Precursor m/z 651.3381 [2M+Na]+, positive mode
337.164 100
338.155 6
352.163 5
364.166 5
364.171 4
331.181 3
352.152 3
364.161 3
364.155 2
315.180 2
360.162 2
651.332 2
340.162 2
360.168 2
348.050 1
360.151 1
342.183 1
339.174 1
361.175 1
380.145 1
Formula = C17H22N4O2
Instrument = Bruker timsTOF Pro 2
Collision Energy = 20 eV
Ccs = 256.5
